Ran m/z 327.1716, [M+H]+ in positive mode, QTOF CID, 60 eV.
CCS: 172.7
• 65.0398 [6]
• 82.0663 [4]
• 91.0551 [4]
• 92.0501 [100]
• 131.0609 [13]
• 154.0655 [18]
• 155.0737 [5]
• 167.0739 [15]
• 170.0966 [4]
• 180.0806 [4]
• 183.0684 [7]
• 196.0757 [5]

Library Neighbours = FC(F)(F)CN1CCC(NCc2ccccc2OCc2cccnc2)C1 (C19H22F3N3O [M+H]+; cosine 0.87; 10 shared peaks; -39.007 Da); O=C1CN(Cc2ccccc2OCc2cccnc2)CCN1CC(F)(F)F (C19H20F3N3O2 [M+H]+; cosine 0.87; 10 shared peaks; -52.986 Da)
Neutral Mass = 326.1630
Formula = C19H22N2O3
Smiles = O=C(O)C1CCN(Cc2ccccc2OCc2cccnc2)CC1
